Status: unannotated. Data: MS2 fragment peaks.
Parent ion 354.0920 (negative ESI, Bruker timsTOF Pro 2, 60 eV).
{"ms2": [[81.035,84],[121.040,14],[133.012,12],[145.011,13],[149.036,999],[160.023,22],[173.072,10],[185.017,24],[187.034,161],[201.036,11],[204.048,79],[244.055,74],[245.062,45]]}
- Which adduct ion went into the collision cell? [M-H]-
- Best-fit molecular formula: C18H17N3O3S
- Best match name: N-{4-[4-(acetamidomethyl)phenyl]-1,3-thiazol-2-yl}-3-methylfuran-2-carboxamide
- Report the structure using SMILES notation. CC(=O)NCc1ccc(-c2csc(NC(=O)c3occc3C)n2)cc1
